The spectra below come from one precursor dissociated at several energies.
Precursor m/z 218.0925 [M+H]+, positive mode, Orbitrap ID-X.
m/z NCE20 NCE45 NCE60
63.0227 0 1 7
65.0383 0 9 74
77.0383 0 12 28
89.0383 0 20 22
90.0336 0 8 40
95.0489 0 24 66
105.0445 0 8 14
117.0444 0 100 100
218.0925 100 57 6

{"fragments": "77.0383 C6H5+", "formula": "C11H11N3O2", "smiles": "CCc1nc(C(=O)O)nn1-c1ccccc1", "name": "5-ethyl-1-phenyl-1H-1,2,4-triazole-3-carboxylic acid"}
